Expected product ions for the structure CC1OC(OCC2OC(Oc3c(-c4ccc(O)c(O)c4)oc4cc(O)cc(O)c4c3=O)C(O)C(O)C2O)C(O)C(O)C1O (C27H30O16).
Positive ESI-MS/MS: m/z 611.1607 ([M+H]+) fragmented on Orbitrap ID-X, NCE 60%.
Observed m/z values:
- S [above 30% of base peak]: 71.049 [C4H7O+]; 85.028 [C4H5O2+]; 303.050 [C15H11O7+]
- M [5-30%]: 137.023 [C7H5O3+]; 153.018 [C7H5O4+]; 165.018 [C8H5O4+]; 229.050; 257.044 [C14H9O5+]
